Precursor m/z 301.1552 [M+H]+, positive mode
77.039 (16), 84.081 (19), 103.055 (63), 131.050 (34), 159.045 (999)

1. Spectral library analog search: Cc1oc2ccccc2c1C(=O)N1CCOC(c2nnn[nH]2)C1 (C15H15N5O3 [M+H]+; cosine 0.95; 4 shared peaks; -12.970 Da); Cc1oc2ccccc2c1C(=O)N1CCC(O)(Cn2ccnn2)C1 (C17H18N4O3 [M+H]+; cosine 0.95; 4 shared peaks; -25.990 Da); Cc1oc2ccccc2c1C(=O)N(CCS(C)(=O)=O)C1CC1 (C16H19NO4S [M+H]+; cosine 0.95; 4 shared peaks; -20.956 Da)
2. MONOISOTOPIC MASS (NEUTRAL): 300.1474
3. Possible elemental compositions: C17H20N2O3 (+1.8 ppm), C10H25FN4OS2 (+8.5 ppm), C12H26F2N2S2 (-8.7 ppm); 33 CHNOPSFCl formulas within 10 ppm
4. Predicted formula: C17H20N2O3
5. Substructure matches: amide; lactam; benzene ring; furan
6. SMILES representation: c1(C(=O)N(C)C2CCCCNC2=O)c(C)oc2ccccc12
7. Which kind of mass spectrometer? Bruker timsTOF Pro 2
8. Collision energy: 40 eV
9. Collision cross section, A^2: 169.7
